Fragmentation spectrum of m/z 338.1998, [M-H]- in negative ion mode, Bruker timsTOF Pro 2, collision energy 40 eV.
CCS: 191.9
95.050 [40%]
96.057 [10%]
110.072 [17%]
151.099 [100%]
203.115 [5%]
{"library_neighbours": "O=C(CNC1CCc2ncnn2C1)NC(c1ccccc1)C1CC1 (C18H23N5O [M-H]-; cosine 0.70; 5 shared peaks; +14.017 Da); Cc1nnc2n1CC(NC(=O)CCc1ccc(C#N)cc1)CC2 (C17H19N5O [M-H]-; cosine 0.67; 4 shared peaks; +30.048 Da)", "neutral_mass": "339.2059", "candidate_formulas": "C19H25N5O (+3.4 ppm), C15H30FNO6 (+4.0 ppm), C17H35Cl2NO (-7.4 ppm), C13H30FN5O2S (-9.9 ppm); 21 CHNOPSFCl formulas within 10 ppm", "formula": "C19H25N5O", "precursor_ion": "C19H24N5O-", "smiles": "Cc1nc2n(n1)CC(NC(=O)NCC1(C)Cc3ccccc3C1)CC2"}
